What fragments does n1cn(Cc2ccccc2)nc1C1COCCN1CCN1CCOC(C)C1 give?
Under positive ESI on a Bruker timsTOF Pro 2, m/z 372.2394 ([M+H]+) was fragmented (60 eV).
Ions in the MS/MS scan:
(128.108 100)(C7H14NO+) (91.055 58)(C7H7+) (98.097 13)(C6H12N+) (84.082 10)(C5H10N+) (113.084 6) (98.061 4)(C5H8NO+) (82.066 4)(C5H8N+) (70.066 4)(C4H8N+) (112.077 3)(C6H10NO+) (100.077 3)(C5H10NO+) (110.097 3)(C7H12N+)
